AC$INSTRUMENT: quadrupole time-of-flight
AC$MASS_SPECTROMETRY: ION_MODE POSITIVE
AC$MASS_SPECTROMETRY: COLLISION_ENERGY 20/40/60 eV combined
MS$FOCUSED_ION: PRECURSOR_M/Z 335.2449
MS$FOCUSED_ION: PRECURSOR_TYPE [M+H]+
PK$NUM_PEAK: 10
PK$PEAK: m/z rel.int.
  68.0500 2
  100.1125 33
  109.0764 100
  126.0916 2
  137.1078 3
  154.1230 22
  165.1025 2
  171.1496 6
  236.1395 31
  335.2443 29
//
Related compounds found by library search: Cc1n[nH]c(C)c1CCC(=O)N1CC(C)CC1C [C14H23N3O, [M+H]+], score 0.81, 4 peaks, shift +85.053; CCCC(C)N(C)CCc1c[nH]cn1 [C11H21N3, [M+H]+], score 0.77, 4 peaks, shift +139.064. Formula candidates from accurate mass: C15H31FN4O3 (-1.2 ppm), C18H30N4O2 (+2.2 ppm), C13H31ClN8 (+4.8 ppm); 13 CHNOPSFCl formulas within 10 ppm. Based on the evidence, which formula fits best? C18H30N4O2. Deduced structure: Cc1n[nH]c(C)c1CC(C)C(=O)NCCC(=O)N1CCCCC1C.
